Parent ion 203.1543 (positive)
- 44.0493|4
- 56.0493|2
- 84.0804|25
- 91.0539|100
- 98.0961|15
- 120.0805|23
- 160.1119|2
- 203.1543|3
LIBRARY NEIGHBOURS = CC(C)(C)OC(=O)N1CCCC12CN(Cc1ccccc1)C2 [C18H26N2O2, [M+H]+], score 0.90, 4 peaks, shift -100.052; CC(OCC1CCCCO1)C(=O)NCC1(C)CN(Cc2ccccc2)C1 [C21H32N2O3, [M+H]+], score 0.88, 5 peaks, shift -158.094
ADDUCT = [M+H]+
FORMULA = C13H18N2
FRAGMENTS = 120.0805 C8H10N+, 98.0961 C6H12N+, 91.0539 C7H7+, 84.0804 C5H10N+, 44.0493 C2H6N+
SMILES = c1ccc(CN2CC3(CCCN3)C2)cc1
INSTRUMENT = Orbitrap ID-X
COLLISION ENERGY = 30% (normalized)
